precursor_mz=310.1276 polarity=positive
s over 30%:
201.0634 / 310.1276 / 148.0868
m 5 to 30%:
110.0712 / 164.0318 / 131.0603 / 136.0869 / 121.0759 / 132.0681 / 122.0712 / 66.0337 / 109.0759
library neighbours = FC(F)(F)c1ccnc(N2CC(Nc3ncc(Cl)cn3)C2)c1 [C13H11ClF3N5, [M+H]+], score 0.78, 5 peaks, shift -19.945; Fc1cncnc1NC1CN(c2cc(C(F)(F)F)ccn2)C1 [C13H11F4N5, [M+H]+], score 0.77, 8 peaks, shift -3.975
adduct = [M+H]+
candidate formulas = C14H14F3N5 (+0.6 ppm), C10H19F4NO5 (+1.3 ppm), C13H21F2NO3S (-2.3 ppm), C11H15F4N5O (-3.1 ppm), C11H16ClN9 (-4.5 ppm); 12 CHNOPSFCl formulas within 5 ppm
formula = C14H14F3N5
precursor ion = C14H15F3N5+
fragments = 201.0634 C9H8F3N2+, 148.0868 C8H10N3+, 136.0869 C7H10N3+, 131.0603 C8H7N2+, 110.0712 C5H8N3+
rdbe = 9
groups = pyridine; pyrimidine; trifluoromethyl
smiles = c1(C)cc(NC2CN(c3cc(C(F)(F)F)ccn3)C2)ncn1
instrument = Orbitrap ID-X, MSn scans merged into one pseudo-MS2
collision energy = NCE 20/30/40/60 merged
